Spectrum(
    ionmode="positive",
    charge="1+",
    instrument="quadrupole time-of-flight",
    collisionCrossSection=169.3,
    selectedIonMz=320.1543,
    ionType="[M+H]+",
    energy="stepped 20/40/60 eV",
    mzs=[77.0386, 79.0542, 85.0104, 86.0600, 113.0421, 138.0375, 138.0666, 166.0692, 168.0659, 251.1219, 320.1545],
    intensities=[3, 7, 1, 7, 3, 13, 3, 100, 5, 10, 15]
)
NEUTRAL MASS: 319.1467
PRECURSOR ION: C15H22N5OS+
FRAGMENTS: 251.1219 C13H19N2OS+; 166.0692 C9H12NS+; 138.0375 C7H8NS+; 86.0600 C4H8NO+
FORMULA: C15H21N5OS
RDBE: 8
GROUPS: amide, thiazole
SMILES: n1cncn1CCCC(=O)NC(C)c1nc2c(s1)CCCC2
